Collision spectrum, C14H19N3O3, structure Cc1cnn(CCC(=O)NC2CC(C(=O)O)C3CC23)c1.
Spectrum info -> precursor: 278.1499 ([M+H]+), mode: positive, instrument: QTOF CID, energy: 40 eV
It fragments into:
72.045 | 207 C3H6NO+
77.039 | 304 C6H5+
79.055 | 1000 C6H7+
81.070 | 144 C6H9+
83.061 | 987 C4H7N2+
96.081 | 166 C6H10N+
97.065 | 178 C6H9O+
137.071 | 223 C7H9N2O+
